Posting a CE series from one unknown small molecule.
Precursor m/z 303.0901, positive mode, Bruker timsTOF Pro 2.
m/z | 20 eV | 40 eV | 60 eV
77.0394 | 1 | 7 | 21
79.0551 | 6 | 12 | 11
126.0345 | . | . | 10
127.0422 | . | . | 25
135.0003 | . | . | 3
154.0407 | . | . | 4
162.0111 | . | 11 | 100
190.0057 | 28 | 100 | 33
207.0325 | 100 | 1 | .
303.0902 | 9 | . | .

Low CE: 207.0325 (C10H8ClN2O+) most intense. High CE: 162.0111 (C9H5ClN+) most intense.
1. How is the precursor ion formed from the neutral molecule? [M+H]+
2. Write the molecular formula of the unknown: C16H15ClN2O2
3. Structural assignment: O=C(NC1C=CC(CO)C1)c1cc(Cl)cc2cccnc12
4. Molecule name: 6-chloro-N-[(1S,4R)-4-(hydroxymethyl)cyclopent-2-en-1-yl]quinoline-8-carboxamide
